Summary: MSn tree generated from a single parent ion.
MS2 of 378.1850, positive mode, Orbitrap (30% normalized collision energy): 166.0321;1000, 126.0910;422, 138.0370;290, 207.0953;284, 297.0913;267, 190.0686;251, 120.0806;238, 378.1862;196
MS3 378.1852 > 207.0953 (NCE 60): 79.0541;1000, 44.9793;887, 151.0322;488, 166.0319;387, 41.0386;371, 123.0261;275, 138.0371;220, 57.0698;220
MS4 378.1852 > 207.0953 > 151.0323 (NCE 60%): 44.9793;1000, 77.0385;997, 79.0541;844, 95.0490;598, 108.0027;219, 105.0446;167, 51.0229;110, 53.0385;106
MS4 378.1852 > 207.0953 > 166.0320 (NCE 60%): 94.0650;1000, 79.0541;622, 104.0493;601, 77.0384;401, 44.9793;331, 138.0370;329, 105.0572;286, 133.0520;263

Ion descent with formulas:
C19H28N3O3S+ -(C8H13NO3)-> C11H15N2S+ -(C4H8)-> C7H7N2S+
1. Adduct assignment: [M+H]+
2. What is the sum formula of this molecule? C19H27N3O3S
3. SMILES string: O=C(C1=NN(CCCC)c2cc(C)ccc2S1(=O)=O)N1CCCCCC1
4. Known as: 1-AZEPANYL(1-BUTYL-7-METHYL-4,4-DIOXIDO-1H-4,1,2-BENZOTHIADIAZIN-3-YL)METHANONE
